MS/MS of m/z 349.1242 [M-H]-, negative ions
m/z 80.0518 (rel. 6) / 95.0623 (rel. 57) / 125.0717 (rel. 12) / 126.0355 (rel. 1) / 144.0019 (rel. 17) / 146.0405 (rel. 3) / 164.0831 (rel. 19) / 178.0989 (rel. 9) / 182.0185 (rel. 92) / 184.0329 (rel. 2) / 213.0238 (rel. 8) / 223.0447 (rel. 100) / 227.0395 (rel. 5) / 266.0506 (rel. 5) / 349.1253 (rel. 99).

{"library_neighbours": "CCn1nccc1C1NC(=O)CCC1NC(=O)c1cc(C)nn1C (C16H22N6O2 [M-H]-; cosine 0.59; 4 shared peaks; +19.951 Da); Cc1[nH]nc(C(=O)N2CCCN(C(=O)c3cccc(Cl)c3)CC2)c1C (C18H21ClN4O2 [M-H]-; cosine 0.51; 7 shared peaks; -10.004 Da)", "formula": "C17H20ClFN4O", "fragments": "223.0447 C11H9ClFN2-; 182.0185 C9H6ClFN-; 164.0831 C8H10N3O-", "name": "4-(4-chloro-3-fluorophenyl)-1-(4,5-dimethyl-1H-pyrazole-3-carbonyl)-2-methylpiperazine", "smiles": "Cc1[nH]nc(C(=O)N2CCN(c3ccc(Cl)c(F)c3)CC2C)c1C", "instrument": "Bruker timsTOF Pro 2", "collision_energy": "stepped 20/40/60 eV", "ccs": "189.5"}
